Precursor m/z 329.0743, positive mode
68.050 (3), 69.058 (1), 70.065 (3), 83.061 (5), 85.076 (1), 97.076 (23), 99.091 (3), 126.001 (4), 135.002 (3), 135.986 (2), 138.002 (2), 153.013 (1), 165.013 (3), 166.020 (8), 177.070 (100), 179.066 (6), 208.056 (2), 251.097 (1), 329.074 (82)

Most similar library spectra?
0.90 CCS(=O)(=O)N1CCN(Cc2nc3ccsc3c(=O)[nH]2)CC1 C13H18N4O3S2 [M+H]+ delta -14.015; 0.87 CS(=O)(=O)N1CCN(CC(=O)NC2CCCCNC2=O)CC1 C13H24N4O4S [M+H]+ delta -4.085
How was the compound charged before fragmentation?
[M+H]+
State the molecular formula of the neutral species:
C12H16N4O3S2
Name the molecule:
2-[(4-methanesulfonylpiperazin-1-yl)methyl]-3H,4H-thieno[3,2-d]pyrimidin-4-one
Structure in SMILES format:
CS(=O)(=O)N1CCN(Cc2nc3ccsc3c(=O)[nH]2)CC1
Which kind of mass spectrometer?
Bruker timsTOF Pro 2
Collision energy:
20/40/60 eV combined
CCS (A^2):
167.3
